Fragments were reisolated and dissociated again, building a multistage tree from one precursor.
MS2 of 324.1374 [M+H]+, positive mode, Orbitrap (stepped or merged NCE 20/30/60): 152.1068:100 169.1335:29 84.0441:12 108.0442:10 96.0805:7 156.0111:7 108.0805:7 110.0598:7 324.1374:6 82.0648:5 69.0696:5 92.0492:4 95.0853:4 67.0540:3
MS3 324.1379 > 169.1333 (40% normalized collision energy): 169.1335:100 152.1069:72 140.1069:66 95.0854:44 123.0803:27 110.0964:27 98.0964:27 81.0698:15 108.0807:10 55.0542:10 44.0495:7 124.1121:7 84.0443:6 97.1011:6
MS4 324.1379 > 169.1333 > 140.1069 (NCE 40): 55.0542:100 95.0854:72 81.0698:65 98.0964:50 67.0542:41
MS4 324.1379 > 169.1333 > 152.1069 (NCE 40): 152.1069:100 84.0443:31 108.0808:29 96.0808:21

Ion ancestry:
C15H22N3O3S+ -(C6H5NO2S)-> C9H17N2O+ -(CH3N)-> C8H14NO+
C15H22N3O3S+ -(C6H5NO2S)-> C9H17N2O+ -(H3N)-> C9H14NO+
Q: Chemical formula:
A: C15H21N3O3S
Q: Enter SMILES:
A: O=C(NS(=O)(=O)Cc1ccccn1)C1CC1C1CCNCC1
